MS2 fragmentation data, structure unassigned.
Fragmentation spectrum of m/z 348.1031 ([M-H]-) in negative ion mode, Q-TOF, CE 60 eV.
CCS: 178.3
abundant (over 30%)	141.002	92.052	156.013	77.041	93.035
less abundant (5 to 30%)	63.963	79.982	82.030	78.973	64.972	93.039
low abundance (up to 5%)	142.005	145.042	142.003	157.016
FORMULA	C16H19N3O4S
SMILES	Cc1cc(C(=O)N2CCCC(NS(=O)(=O)c3ccccc3)C2)on1
